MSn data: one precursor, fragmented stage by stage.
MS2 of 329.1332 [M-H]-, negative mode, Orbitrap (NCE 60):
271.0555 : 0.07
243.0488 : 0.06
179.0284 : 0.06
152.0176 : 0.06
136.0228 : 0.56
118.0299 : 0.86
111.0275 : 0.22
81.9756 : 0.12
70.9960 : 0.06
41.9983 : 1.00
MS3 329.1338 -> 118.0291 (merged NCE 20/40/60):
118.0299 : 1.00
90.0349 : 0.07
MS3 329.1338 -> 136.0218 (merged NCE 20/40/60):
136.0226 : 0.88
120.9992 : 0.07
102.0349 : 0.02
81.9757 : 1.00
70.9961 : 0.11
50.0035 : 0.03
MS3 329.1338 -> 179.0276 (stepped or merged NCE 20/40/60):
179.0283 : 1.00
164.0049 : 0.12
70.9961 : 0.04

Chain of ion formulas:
C18H21N2O2S- -(C11H17NOS)-> C7H4NO-
C18H21N2O2S- -(C11H15NO2)-> C7H6NS-
C18H21N2O2S- -(C10H14O)-> C8H7N2OS-
Question: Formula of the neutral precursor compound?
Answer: C18H22N2O2S
Question: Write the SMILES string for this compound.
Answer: C(CCC)Oc1cccc(C=NNC(=O)c2csc(C)c2C)c1
